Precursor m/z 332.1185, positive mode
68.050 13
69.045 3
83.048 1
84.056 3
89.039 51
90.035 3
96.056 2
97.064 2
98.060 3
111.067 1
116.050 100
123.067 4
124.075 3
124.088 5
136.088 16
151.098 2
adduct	[M+H]+
candidate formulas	C10H21NO11 (-0.7 ppm), C15H17N5O2S (+2.8 ppm), C9H19F2N5O4S (-4.1 ppm); 59 CHNOPSFCl formulas within 10 ppm
formula	C15H17N5O2S
groups	nitrile; sulfonamide; benzene ring
smiles	Cc1nc2n(n1)CCCC2NS(=O)(=O)Cc1cccc(C#N)c1
name	1-(3-cyanophenyl)-N-{2-methyl-5H,6H,7H,8H-[1,2,4]triazolo[1,5-a]pyridin-8-yl}methanesulfonamide
instrument	Bruker timsTOF Pro 2
collision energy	60 eV
ccs	174.0
